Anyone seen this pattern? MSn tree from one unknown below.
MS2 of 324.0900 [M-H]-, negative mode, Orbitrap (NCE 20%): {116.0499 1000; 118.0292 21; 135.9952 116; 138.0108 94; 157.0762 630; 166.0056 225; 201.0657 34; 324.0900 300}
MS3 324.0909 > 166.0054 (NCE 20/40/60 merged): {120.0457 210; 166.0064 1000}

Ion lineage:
C18H15ClN3O- -(C10H10N2)-> C8H5ClNO-
1. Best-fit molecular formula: C18H16ClN3O
2. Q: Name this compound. N-[(4-CHLOROPHENYL)METHYL]-3-METHYL-1-PHENYL-1H-PYRAZOLE-5-CARBOXAMIDE
3. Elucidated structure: Cc1cc(C(=O)NCc2ccc(Cl)cc2)n(-c2ccccc2)n1
